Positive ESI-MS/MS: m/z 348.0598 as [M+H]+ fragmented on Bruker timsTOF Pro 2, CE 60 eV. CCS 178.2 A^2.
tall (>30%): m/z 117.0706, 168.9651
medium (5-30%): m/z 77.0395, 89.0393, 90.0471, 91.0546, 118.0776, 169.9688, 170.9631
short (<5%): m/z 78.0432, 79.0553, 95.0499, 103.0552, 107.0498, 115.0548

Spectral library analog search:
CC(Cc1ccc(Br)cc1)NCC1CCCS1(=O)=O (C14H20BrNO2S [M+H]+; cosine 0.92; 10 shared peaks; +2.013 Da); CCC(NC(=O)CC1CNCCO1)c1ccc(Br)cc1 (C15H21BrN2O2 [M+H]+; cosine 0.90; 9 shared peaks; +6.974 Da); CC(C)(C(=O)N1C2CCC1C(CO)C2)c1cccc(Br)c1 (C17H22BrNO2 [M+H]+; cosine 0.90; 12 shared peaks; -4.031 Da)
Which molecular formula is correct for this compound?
C17H18BrNO2
Assign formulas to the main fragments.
168.9651 C7H6Br+; 117.0706 C9H9+; 90.0471 C7H6+; 89.0393 C7H5+; 77.0395 C6H5+
Neutral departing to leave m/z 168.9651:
C10H13NO2
Are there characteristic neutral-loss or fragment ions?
91.0546 = benzyl/tropylium, 77.0395 = phenyl
Write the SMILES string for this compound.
CCC(NC(=O)COc1ccccc1)c1ccc(Br)cc1
